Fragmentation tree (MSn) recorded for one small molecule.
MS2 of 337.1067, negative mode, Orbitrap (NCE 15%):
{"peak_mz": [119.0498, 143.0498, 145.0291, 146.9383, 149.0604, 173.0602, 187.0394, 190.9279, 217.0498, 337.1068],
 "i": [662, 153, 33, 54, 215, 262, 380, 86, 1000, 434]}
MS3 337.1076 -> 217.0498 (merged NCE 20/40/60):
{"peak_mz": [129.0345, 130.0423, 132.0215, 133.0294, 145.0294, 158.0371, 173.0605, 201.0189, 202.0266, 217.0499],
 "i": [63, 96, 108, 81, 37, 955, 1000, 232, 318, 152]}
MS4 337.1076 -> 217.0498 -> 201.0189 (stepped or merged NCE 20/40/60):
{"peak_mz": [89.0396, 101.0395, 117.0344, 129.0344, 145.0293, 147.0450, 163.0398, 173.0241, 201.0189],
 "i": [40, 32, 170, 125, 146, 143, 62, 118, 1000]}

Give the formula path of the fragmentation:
C20H17O5- -(C8H8O)-> C12H9O4- -(CH4)-> C11H5O4-
- Which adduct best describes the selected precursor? [M-H]-
- Determine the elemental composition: C20H18O5
- Biosynthetic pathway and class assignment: Shikimates and Phenylpropanoids / Diarylheptanoids
- Which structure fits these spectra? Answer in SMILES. COc1cc(C=CC(=O)CC(=O)C=Cc2ccc(O)cc2)ccc1O
- Name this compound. Demethoxycurcumin
